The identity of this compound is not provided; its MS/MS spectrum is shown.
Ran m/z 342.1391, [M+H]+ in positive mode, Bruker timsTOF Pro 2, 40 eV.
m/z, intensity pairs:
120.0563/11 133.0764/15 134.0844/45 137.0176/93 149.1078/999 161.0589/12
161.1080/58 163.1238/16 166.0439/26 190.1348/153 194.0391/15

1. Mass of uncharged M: 341.1310
2. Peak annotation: 190.1348 C11H16N3+; 149.1078 C9H13N2+; 137.0176 C6H5N2S+
3. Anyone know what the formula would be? C17H19N5OS
4. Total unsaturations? 11
5. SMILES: c12c(nc(C3CC3)n1C)CN(Cc1nc(-c3ccsc3)no1)CC2
